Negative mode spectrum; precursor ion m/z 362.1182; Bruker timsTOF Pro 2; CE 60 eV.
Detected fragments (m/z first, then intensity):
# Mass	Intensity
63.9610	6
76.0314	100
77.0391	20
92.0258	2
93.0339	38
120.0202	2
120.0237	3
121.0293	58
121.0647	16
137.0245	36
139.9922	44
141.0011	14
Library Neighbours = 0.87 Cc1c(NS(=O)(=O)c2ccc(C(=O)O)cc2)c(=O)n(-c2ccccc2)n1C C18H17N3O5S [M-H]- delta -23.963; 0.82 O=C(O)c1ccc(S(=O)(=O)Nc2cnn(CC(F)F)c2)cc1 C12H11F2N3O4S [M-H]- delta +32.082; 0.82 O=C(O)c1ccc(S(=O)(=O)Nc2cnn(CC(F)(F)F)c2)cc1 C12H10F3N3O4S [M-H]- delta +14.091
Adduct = [M-H]-
Neutral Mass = 363.1253
Formula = C17H21N3O4S
Precursor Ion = C17H20N3O4S-
Smiles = CCC(C)n1ncc(NS(=O)(=O)c2ccc(C(=O)O)cc2)c1C1CC1
Name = 4-{[1-(butan-2-yl)-5-cyclopropyl-1H-pyrazol-4-yl]sulfamoyl}benzoic acid
